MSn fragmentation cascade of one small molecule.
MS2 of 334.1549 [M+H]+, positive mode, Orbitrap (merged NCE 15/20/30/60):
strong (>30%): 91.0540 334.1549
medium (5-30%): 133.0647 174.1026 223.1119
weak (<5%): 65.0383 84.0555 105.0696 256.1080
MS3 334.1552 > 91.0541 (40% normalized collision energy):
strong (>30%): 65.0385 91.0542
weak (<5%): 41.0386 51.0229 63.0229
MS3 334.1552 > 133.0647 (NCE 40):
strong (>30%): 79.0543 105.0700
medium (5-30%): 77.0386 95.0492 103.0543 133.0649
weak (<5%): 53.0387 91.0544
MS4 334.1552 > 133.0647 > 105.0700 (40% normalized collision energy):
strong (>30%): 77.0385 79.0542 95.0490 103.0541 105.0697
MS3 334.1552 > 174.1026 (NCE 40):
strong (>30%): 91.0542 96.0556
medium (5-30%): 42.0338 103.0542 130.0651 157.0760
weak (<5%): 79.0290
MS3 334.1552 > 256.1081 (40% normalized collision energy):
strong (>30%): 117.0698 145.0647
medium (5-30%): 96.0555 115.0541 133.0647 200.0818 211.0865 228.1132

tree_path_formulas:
C20H20N3O2+ -(C13H13N3O2)-> C7H7+
C20H20N3O2+ -(C11H11N3O)-> C9H9O+ -(CO)-> C8H9+
C20H20N3O2+ -(C10H8O2)-> C10H12N3+
C20H20N3O2+ -(C6H6)-> C14H14N3O2+
Provide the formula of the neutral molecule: C20H19N3O2. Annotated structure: O=C(Nc1cnn(Cc2ccccc2)c1)C1CCOc2ccccc21.
